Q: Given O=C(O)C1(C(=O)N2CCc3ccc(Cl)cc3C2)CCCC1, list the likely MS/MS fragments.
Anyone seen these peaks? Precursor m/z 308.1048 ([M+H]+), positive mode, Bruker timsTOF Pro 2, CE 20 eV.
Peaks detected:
67.0551/54
95.0498/202
97.0657/65
113.0602/211
125.0604/115
141.0552/185
166.0423/240
168.0580/631
194.0371/631
262.0998/317
290.0949/999
308.1056/288
CCS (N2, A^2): 170.0
